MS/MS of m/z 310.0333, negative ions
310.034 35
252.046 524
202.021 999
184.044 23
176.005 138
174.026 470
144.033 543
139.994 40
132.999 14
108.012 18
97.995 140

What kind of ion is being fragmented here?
[M-H]-
Molecule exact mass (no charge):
311.0398
Formula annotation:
C12H13N3O3S2
Structure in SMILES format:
CN(C)S(=O)(=O)c1ccc(C(=O)Nc2nccs2)cc1
Which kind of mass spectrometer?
Bruker timsTOF Pro 2
Which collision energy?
40 eV
CCS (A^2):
170.9
